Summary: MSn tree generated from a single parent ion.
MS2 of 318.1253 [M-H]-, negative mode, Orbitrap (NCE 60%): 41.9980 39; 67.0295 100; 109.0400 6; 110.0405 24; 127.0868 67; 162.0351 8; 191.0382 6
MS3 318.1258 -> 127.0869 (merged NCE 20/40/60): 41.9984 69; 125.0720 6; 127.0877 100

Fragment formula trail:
C16H17FN3O3- -(C10H6FNO2)-> C6H11N2O-
Q: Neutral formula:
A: C16H18FN3O3
Q: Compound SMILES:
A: NC(=O)C1CCN(C2CC(=O)N(c3cccc(F)c3)C2=O)CC1
